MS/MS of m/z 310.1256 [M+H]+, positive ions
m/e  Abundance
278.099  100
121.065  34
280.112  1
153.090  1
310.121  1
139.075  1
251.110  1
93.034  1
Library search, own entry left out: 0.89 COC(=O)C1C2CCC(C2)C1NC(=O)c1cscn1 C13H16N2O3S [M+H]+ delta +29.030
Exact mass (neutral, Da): 309.1176
Top-ranked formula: C16H17F2NO3
Assign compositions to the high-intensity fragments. 278.099 C15H14F2NO2+; 121.065 C8H9O+
Structure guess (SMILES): COC(=O)C1C2CCC(C2)C1NC(=O)c1cccc(F)c1F
Instrument: Bruker timsTOF Pro 2
Which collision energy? 20 eV
Collision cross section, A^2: 164.7
